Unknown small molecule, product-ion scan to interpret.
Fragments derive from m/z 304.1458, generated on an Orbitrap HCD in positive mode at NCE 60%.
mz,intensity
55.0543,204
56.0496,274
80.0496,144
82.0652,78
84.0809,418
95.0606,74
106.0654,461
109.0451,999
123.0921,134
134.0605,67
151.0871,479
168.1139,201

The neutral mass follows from [M+H]+ as 304.1458 - 1.0073 = 303.1385 Da.
formula_candidates=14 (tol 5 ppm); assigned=C16H18FN3O2; error=+0.7 ppm; rdbe=9
Sub-formulas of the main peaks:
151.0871 C8H11N2O+, loss of C8H8FNO
109.0451 C7H6F+, loss of C9H13N3O2; fluorobenzyl
106.0654 C7H8N+, loss of C9H11FN2O2
84.0809 C5H10N+, loss of C11H9FN2O2; tetrahydropyridinium (piperidine type)
56.0496 C3H6N+, loss of C13H13FN2O2
Substructure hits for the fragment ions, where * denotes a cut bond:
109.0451 *Cc1cccc(F)c1
84.0809 *C1CCN(*)CC1
Here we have 1-[4-(5-AMINO-1,2-OXAZOL-3-YL)PIPERIDIN-1-YL]-2-(3-FLUOROPHENYL)ETHAN-1-ONE, C16H18FN3O2, whose SMILES is Nc1cc(C2CCN(C(=O)Cc3cccc(F)c3)CC2)no1.
